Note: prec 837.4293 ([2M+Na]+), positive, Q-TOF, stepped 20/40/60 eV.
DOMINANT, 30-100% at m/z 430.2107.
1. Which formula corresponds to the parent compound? C24H29N3O3
2. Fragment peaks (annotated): 430.2107 C24H29N3NaO3+
